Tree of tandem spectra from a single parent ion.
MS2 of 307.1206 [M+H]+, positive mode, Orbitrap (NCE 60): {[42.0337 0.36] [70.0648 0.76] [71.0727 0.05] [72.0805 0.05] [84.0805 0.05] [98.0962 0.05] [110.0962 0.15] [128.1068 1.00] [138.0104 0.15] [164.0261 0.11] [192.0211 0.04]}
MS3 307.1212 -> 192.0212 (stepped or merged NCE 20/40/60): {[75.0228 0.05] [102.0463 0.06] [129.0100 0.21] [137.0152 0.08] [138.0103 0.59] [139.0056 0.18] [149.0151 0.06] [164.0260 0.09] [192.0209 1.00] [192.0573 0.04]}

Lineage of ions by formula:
C16H20ClN2O2+ -(C6H13NO)-> C10H7ClNO+
Question: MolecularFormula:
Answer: C16H19ClN2O2
Question: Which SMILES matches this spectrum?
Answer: CC1CN(Cc2cc(-c3ccc(Cl)cc3)no2)C(C)CO1
